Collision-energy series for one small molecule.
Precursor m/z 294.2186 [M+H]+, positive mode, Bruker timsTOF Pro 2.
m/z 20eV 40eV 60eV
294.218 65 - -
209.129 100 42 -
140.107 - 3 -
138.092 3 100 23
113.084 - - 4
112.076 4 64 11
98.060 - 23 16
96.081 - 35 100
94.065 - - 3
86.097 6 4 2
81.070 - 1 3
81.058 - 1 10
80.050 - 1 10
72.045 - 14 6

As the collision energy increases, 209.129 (C11H17N2O2+) gives way to 96.081 (C6H10N+) as the dominant ion.
Fragments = 209.129 C11H17N2O2+; 138.092 C8H12NO+; 112.076 C6H10NO+; 98.060 C5H8NO+; 96.081 C6H10N+; 81.058 C5H7N+; 72.045 C3H6NO+
Formula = C16H27N3O2
Smiles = CCN(CCNC(=O)C(C)(C)c1c(C)noc1C)C1CC1
Name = N-{2-[cyclopropyl(ethyl)amino]ethyl}-2-(3,5-dimethyl-1,2-oxazol-4-yl)-2-methylpropanamide
